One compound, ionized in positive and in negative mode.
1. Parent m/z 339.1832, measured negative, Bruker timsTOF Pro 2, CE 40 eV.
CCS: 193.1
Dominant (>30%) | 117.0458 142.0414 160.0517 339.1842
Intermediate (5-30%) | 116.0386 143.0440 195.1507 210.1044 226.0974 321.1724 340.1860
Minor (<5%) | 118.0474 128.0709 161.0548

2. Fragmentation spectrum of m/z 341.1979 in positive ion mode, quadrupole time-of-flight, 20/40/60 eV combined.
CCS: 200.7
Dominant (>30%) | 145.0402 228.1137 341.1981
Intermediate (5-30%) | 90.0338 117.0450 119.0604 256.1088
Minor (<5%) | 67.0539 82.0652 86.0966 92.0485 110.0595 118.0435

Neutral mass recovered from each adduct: 340.1905 from 339.1832 as [M-H]-; 340.1906 from 341.1979 as [M+H]+.
Based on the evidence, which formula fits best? C19H24N4O2. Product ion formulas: from the [M+H]+ precursor, 256.1088 C14H14N3O2+, 228.1137 C13H14N3O+, 145.0402 C8H5N2O+, 119.0604 C7H7N2+, 117.0450 C7H5N2+. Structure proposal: CC(NC(=O)C1(NC(=O)c2ccc3[nH]ncc3c2)CCCC1)C1CC1.
